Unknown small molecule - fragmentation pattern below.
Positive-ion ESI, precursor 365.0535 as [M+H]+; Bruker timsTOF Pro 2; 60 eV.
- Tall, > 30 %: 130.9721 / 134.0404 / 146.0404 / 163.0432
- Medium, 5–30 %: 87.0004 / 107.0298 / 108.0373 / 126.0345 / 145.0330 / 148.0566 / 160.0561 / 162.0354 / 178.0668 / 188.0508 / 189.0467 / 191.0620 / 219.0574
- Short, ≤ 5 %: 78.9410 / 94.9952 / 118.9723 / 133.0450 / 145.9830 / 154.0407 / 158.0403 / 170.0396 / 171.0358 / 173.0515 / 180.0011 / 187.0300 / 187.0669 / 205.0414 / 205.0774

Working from [M+H]+: M = 365.0535 - 1.0073 = 364.0462 Da.
Mass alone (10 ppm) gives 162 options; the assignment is C17H14ClFN2O2S, error +3.8 ppm, RDBE 11.
Observed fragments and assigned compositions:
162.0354 C9H5FNO+, loss of C8H10ClNOS
148.0566 C9H7FN+, loss of C8H8ClNO2S
146.0404 C9H5FN+, loss of C8H10ClNO2S
134.0404 C8H5FN+, loss of C9H10ClNO2S
130.9721 C5H4ClS+, loss of C12H11FN2O2
Explained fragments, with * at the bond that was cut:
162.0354 *c1cc(=O)[nH]c2cc(F)ccc12
130.9721 *Cc1ccc(Cl)s1
All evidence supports C17H14ClFN2O2S with the connectivity CCN(Cc1ccc(Cl)s1)C(=O)c1cc(=O)[nH]c2cc(F)ccc12.
